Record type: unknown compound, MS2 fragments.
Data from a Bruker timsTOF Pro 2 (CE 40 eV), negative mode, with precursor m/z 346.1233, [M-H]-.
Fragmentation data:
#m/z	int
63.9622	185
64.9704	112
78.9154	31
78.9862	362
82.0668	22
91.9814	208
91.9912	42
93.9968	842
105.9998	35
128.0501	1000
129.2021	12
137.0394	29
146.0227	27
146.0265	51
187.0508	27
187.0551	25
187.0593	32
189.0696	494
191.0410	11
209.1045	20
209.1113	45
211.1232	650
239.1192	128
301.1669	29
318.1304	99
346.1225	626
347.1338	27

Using [M-H]-, the arithmetic 346.1233 + 1.0073 gives 347.1306 Da for M.
Formula: C17H21N3O3S, +0.6 ppm, RDBE 9 (one of 69 candidates at 10 ppm).
Which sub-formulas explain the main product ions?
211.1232 C14H15N2-, loss of C3H5NO3S
189.0696 C7H13N2O2S-, loss of C10H7NO
93.9968 CH4NO2S-, loss of C16H16N2O
91.9814 CH2NO2S-, loss of C16H18N2O
78.9862 CH3O2S-, loss of C16H17N3O
Likely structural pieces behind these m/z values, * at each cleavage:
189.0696 *N1CCCC(CNS(C)(=O)=O)C1
93.9968 *NS(C)(=O)=O
91.9814 *NS(C)(=O)=O
78.9862 *S(C)(=O)=O
All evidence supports C17H21N3O3S with the connectivity CS(=O)(=O)NCC1CCCN(C(=O)c2nccc3ccccc23)C1.
